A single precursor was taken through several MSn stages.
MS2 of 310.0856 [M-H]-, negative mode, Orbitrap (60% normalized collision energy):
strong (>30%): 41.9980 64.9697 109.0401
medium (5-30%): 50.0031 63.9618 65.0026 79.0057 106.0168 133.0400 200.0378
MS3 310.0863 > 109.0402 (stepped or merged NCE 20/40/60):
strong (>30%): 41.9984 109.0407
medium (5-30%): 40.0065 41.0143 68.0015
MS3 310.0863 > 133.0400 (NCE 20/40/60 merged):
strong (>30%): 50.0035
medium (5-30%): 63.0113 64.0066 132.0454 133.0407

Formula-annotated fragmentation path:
C13H16N3O4S- -(C8H11NO3S)-> C5H5N2O-
C13H16N3O4S- -(C6H11NO3S)-> C7H5N2O-
1. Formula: C13H17N3O4S
2. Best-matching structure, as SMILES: CC(C)CNS(=O)(=O)c1ccc(-c2nnc(C3CC3)o2)o1
3. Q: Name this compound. 5-(5-CYCLOPROPYL-1,3,4-OXADIAZOL-2-YL)-N-(2-METHYLPROPYL)FURAN-2-SULFONAMIDE
